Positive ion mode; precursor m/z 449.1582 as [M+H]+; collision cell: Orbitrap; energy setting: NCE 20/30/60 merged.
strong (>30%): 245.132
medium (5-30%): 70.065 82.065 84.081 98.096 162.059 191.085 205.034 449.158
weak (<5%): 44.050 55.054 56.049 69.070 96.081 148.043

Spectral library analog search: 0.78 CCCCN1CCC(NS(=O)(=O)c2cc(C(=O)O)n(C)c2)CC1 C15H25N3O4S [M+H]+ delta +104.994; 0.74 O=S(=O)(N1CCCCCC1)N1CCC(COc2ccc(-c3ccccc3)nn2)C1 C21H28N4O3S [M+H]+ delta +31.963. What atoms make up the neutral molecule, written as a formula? C17H23F3N6O3S. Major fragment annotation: 205.034 C6H4F3N4O+; 98.096 C6H12N+; 84.081 C5H10N+; 82.065 C5H8N+; 70.065 C4H8N+. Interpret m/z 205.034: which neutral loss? C11H20N2O2S. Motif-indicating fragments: 70.065 = pyrrolinium (proline/pyrrolidine immonium). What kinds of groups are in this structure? sulfonamide; pyrrolidine; trifluoromethyl. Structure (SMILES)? O=S(=O)(N1CCCCCC1)N1CCC(COc2ccc3nnc(C(F)(F)F)n3n2)C1.
